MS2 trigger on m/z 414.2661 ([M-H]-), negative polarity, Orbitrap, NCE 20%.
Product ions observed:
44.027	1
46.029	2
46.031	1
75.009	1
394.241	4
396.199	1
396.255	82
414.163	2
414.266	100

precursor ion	C25H36NO4-
formula	C25H37NO4
groups	phenol; alcohol; secondary amine; benzene ring
smiles	OCc1cc(C(O)CNCCCCCCOCCCCc2ccccc2)ccc1O
name	salmeterol
